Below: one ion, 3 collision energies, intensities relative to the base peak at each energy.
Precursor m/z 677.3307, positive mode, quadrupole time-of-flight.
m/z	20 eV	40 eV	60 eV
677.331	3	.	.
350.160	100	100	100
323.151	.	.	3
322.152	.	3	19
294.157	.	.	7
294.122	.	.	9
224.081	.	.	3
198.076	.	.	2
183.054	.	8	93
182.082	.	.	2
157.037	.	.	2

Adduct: [2M+Na]+
Fragments: 350.160 C17H21N5NaO2+
Formula: C17H21N5O2
Smiles: CC1(C2CC2)COCCN1C(=O)c1cn(Cc2ccccn2)nn1
